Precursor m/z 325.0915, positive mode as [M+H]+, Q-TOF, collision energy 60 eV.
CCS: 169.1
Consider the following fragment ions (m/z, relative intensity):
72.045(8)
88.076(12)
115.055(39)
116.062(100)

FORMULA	C15H21BrN2O
SMILES	CC(CC(=O)N(C)C)NC1CCc2c(Br)cccc21
